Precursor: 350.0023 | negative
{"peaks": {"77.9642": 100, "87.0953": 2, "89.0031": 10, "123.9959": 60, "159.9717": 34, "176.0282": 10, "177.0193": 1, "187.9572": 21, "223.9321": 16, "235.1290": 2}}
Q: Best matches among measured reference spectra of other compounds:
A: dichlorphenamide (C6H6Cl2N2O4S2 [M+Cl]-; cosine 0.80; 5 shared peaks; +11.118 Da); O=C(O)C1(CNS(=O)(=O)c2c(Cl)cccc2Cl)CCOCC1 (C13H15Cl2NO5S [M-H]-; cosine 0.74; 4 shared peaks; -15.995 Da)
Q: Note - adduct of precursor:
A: [M-H]-
Q: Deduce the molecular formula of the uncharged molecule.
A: C13H15Cl2NO4S
Q: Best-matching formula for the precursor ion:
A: C13H14Cl2NO4S-
Q: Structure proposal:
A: O=C(O)C1CCC(NS(=O)(=O)c2ccc(Cl)cc2Cl)CC1
Q: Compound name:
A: (1r,4r)-4-(2,4-dichlorobenzenesulfonamido)cyclohexane-1-carboxylic acid
Q: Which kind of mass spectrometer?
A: Bruker timsTOF Pro 2
Q: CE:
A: 60 eV
Q: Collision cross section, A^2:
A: 184.0
